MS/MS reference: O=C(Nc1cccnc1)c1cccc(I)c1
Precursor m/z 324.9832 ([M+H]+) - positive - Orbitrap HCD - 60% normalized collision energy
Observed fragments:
{"peak_mz": [324.9848, 230.9321, 220.9467, 202.9367, 198.0793, 197.0714, 170.0842, 169.0765, 121.0398, 104.0258, 96.0444, 95.0604, 94.0414, 76.0307, 68.0494], "ab": [6, 49, 21, 2, 42, 7, 3, 10, 19, 7, 100, 11, 10, 5, 6], "label": ["C12H10IN2O+", "", "", "C6H4I+", "C12H10N2O+", "C12H9N2O+", "C11H10N2+", "C11H9N2+", "C6H5N2O+", "C7H4O+", "", "C5H7N2+", "", "C6H4+", ""]}
